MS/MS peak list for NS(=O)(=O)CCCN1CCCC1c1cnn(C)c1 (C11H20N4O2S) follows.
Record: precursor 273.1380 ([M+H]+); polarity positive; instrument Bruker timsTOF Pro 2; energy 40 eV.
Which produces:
93.0580 (8, C6H7N+), 94.0658 (28, C6H8N+), 95.0618 (35, C5H7N2+), 108.0809 (17, C7H10N+), 109.0759 (8, C6H9N2+), 120.0686 (11, C7H8N2+), 133.0764 (19, C8H9N2+), 135.0923 (100, C8H11N2+)
CCS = 157.4
